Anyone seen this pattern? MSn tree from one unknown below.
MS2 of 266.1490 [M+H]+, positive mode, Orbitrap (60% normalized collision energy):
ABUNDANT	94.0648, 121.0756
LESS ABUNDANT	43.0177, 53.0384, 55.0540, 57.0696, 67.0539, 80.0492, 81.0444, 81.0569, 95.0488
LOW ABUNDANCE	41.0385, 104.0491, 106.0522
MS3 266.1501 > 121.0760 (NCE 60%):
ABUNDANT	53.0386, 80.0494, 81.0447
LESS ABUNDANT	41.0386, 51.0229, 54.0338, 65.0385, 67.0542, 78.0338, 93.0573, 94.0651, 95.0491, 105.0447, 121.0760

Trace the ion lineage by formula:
C13H20N3O3+ -(C6H11NO3)-> C7H9N2+
Formula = C13H19N3O3
Smiles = O=C(NOC1CCOCC1)C1CCCc2ccnn21
